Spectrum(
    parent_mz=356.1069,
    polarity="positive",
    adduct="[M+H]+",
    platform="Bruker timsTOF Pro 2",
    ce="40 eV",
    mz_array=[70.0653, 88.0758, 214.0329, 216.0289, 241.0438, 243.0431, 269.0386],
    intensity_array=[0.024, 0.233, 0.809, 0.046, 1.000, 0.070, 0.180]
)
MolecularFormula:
C18H17N3O3S
Neutral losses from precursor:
C4H9NO (morpholine) to 269.0386
Canonical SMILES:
O=C(Cc1nc2scc(-c3ccccc3)c2c(=O)[nH]1)N1CCOCC1
